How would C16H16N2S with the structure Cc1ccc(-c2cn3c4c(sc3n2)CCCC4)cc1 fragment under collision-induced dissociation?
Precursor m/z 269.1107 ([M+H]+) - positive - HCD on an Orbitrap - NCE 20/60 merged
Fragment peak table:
269.1106 100
241.0796 48
227.0765 3
189.0482 2
157.0759 4
131.0729 3
117.0571 2
105.0697 3
79.0540 3
